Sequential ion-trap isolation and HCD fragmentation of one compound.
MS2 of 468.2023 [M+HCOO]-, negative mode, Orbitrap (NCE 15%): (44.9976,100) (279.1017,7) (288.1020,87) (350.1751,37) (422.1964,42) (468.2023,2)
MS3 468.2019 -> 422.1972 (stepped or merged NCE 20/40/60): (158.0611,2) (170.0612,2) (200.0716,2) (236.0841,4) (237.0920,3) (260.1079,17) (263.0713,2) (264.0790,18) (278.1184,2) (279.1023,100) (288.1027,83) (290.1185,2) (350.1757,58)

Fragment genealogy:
C26H30NO7- -(CH2O2)-> C25H28NO5-
Formula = C25H29NO5
Smiles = COCCCNC(=O)C(C)Oc1cc(C)cc2oc(=O)c(Cc3ccccc3)c(C)c12
